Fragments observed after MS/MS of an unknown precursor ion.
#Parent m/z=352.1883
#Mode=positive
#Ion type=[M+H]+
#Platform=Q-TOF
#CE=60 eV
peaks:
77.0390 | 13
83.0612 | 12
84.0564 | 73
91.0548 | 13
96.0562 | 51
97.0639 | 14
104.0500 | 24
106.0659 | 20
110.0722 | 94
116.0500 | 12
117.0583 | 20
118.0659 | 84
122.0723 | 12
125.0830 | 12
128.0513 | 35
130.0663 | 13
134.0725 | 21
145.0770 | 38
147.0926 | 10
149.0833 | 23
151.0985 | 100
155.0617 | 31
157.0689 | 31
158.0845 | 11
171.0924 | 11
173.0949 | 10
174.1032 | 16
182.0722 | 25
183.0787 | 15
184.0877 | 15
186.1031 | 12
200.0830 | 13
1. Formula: C18H21N7O
2. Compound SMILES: Cc1nnc2n1CC(C(=O)Nc1cnn(C)c1-c1ccccc1)N(C)C2
3. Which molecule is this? 3,7-dimethyl-N-(1-methyl-5-phenyl-1H-pyrazol-4-yl)-5H,6H,7H,8H-[1,2,4]triazolo[4,3-a]pyrazine-6-carboxamide
